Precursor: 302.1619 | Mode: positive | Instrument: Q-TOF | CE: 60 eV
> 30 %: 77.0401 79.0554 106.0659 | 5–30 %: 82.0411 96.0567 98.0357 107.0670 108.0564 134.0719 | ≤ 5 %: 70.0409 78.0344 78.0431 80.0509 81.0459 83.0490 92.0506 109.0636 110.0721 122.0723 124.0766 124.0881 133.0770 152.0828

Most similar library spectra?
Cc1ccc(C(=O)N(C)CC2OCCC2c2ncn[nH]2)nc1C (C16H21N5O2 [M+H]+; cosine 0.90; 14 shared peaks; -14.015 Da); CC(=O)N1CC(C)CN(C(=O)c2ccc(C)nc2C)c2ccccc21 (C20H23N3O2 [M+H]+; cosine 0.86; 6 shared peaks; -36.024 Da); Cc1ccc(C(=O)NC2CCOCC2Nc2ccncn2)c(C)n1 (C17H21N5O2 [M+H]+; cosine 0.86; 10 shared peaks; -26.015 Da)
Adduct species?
[M+H]+
Formula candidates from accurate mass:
C10H22F3N5S (-0.6 ppm), C15H19N5O2 (+2.5 ppm), C13H24N3O3P (-3.0 ppm), C7H24ClN9S (-5.9 ppm), C9H24ClN5O4 (+9.8 ppm); 22 CHNOPSFCl formulas within 10 ppm
Top-ranked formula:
C15H19N5O2
Can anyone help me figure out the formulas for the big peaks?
108.0564 C5H6N3+; 106.0659 C7H8N+; 77.0401 C6H5+
Functional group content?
amide, pyridine
Annotated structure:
Cc1ccc(C(=O)NCC2CCC(c3ncn[nH]3)O2)nc1C
